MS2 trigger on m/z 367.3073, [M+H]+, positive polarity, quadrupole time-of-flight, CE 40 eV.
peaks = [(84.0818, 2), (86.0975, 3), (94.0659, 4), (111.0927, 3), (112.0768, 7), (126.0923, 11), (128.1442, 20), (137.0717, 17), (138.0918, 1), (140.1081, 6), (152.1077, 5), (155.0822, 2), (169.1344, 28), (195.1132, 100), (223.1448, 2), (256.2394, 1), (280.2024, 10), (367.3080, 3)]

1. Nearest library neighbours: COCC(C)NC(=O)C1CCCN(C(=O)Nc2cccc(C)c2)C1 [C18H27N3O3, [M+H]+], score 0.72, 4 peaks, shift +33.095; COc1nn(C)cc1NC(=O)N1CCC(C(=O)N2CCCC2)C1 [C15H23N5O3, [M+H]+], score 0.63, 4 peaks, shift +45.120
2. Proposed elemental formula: C20H38N4O2
3. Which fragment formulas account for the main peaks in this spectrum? 195.1132 C10H15N2O2+; 169.1344 C9H17N2O+; 137.0717 C7H9N2O+; 128.1442 C8H18N+; 126.0923 C7H12NO+
4. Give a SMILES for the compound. CCCN(CC)CC(C)NC(=O)C1CCCN(C(=O)NC2CCCC2)C1
